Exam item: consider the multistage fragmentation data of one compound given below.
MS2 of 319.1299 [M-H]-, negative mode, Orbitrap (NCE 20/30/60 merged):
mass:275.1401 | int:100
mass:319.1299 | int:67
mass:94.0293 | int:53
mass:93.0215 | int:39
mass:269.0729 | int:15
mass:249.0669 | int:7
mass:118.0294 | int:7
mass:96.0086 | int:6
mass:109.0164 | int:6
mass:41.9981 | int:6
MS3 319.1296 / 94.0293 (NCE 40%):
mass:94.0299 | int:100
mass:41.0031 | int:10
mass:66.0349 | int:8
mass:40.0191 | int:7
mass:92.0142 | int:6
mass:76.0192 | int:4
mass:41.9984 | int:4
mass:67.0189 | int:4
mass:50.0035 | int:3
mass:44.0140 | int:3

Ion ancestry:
C16H19N2O5-, minus C11H15NO4 gives C5H4NO-
1. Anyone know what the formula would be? C16H20N2O5
2. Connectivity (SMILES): O=C(O)C1CCCN(C(=O)c2ccnc(OC3CCOC3)c2)C1
